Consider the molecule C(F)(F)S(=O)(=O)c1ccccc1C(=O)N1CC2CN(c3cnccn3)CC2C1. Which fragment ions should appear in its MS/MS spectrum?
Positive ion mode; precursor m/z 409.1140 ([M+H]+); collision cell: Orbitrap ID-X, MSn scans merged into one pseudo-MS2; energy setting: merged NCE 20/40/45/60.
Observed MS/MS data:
major (>30%)	50.015 [C4H2+], 66.046, 76.031, 104.026, 168.995 [C7H5O3S+], 170.991 [C7H4FO2S+], 409.114 [C18H19F2N4O3S+]
moderate (5-30%)	44.979, 53.039 [C4H5+], 65.038 [C5H5+], 81.045 [C4H5N2+], 85.011, 94.041, 97.011 [C5H5S+], 113.005 [C5H5OS+], 122.071 [C6H8N3+], 189.113 [C10H13N4+], 218.992 [C8H5F2O3S+]
minor (<5%)	54.034 [C3H4N+], 64.031
